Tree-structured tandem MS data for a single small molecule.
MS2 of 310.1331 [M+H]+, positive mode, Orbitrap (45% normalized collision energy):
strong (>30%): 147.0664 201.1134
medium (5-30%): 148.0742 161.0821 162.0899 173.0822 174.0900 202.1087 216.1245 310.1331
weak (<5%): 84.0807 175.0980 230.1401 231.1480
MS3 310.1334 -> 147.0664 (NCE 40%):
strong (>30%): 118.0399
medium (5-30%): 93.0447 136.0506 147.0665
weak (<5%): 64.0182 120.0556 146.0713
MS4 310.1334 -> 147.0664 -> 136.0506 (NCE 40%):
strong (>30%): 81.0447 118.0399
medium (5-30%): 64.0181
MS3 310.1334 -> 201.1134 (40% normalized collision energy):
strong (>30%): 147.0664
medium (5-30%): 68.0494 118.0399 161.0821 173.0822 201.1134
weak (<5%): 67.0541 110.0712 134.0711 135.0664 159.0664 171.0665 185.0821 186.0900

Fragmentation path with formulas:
C13H20N5O2S+ -(C6H13NO2S)-> C7H7N4+
C13H20N5O2S+ -(C2H7NO2S)-> C11H13N4+
{"formula": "C13H19N5O2S", "smiles": "CN(C1CCN(c2ncnc3[nH]ccc23)CC1)S(C)(=O)=O"}
